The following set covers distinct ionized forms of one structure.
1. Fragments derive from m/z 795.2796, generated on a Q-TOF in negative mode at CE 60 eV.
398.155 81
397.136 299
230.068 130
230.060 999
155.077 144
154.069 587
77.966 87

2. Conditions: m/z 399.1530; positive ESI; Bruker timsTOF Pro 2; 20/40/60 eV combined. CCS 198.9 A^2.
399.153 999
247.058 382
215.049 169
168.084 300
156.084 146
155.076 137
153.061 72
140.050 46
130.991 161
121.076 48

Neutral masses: 398.1434 from 795.2796 as [2M-H]-; 398.1457 from 399.1530 as [M+H]+.
1. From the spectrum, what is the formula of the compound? C17H26N4O3S2
2. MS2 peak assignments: from the [M+H]+ precursor, 168.084 C9H14NS+; 156.084 C8H14NS+; 155.076 C8H13NS+; 153.061 C8H11NS+; 130.991 C3H3N2O2S+
3. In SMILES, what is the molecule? CC(C)(C)c1csc(CCNS(=O)(=O)c2cnn(C3CCOCC3)c2)n1
